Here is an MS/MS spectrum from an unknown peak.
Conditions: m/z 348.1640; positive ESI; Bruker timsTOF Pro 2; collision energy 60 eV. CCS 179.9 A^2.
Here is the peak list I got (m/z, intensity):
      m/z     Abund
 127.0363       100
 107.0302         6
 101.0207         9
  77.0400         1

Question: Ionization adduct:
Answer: [M+H]+
Question: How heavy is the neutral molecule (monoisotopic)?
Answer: 347.1558
Question: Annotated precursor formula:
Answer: C17H20F2N5O+
Question: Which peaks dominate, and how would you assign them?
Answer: 127.0363 C7H5F2+
Question: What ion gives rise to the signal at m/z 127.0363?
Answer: C7H5F2+
Question: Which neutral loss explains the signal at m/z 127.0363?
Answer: C10H15N5O
Question: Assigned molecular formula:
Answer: C17H19F2N5O
Question: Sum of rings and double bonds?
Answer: 10
Question: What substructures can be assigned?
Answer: tertiary amine; aniline nitrogen; benzene ring; pyrimidine; aryl fluoride
Question: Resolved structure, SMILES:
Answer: Cc1noc2ncnc(N(CCN(C)C)Cc3ccc(F)c(F)c3)c12
